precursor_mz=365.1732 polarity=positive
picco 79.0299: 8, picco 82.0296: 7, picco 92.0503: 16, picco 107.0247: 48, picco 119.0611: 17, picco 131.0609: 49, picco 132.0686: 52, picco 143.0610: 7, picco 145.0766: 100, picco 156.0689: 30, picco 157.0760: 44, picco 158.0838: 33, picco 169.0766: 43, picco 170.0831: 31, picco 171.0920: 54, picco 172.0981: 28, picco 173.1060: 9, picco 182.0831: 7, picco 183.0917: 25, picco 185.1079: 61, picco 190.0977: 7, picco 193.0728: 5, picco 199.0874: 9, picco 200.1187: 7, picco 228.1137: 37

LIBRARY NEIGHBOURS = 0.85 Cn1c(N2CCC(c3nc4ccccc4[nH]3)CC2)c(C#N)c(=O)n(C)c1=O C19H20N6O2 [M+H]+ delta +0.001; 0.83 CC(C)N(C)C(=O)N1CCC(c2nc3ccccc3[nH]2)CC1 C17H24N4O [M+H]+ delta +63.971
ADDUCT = [M+H]+
FORMULA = C19H20N6O2
FRAGMENTS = 185.1079 C12H13N2+, 171.0920 C11H11N2+, 169.0766 C11H9N2+, 157.0760 C10H9N2+, 145.0766 C9H9N2+, 132.0686 C8H8N2+, 131.0609 C8H7N2+, 107.0247 C5H3N2O+
RDBE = 13
SMILES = Cn1c(N2CCCC(c3nc4ccccc4[nH]3)C2)c(C#N)c(=O)n(C)c1=O
INSTRUMENT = Bruker timsTOF Pro 2
COLLISION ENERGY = 60 eV
CCS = 189.6
